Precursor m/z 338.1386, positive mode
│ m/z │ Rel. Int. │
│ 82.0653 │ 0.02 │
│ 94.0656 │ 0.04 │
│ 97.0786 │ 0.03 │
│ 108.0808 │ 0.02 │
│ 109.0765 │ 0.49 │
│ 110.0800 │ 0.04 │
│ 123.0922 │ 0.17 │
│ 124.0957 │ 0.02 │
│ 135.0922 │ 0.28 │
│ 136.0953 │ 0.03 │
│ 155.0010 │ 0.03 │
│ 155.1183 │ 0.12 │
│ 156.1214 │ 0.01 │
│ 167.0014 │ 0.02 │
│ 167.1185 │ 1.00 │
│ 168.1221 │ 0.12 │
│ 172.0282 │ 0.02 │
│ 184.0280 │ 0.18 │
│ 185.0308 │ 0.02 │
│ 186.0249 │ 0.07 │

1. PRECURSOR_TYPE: [M+H]+
2. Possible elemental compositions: C15H20ClN5O2 (+2.3 ppm), C14H25Cl2N3O2 (-3.1 ppm), C15H28ClNOS2 (+3.7 ppm); 56 CHNOPSFCl formulas within 10 ppm
3. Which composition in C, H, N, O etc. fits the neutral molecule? C15H20ClN5O2
4. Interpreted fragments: 184.0280 C7H7ClN3O+, 167.1185 C9H15N2O+, 135.0922 C8H11N2+, 123.0922 C7H11N2+, 109.0765 C6H9N2+
5. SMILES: c1(NCc2c(C)nn(CCOC)c2C)ncc(C(N)=O)cc1Cl
6. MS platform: Bruker timsTOF Pro 2
7. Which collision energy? 40 eV
8. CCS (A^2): 181.5
